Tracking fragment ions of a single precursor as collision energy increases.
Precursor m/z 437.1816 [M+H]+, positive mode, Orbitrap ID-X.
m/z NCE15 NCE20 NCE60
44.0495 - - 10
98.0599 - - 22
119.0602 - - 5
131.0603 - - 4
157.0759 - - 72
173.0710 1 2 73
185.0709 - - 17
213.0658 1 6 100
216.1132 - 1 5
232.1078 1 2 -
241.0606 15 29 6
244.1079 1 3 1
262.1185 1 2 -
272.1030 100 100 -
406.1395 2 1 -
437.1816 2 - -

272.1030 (C14H14N3O3+) rules the low-energy spectrum, and 213.0658 (C12H9N2O2+) rules the high-energy one.
Q: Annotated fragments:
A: 272.1030 C14H14N3O3+, 241.0606 C13H9N2O3+, 213.0658 C12H9N2O2+, 185.0709 C11H9N2O+, 173.0710 C10H9N2O+, 157.0759 C10H9N2+
Q: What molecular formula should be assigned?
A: C23H24N4O5
Q: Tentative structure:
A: CCOC(=O)c1cccc(NC(=O)Cn2c(=O)c(CCC(=O)NC)nc3ccccc32)c1
Q: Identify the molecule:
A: ETHYL 3-(2-{3-[2-(METHYLCARBAMOYL)ETHYL]-2-OXO-1,2-DIHYDROQUINOXALIN-1-YL}ACETAMIDO)BENZOATE
